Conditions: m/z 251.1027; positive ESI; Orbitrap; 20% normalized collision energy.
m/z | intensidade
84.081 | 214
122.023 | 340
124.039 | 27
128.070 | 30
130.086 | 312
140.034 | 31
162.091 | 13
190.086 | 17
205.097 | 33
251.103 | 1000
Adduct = [M+H]+
Formula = C12H14N2O4
Precursor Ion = C12H15N2O4+
Fragments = 205.097 C11H13N2O2+; 140.034 C6H6NO3+; 130.086 C6H12NO2+; 122.023 C6H4NO2+; 84.081 C5H10N+
Neutral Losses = CH2O2 (formic acid (or H2O + CO)) to 205.097
Rdbe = 7
Groups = carboxylic acid; amide; pyridine; piperidine
Smiles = O=C(O)C1CCCCN1C(=O)c1ccc(=O)[nH]c1
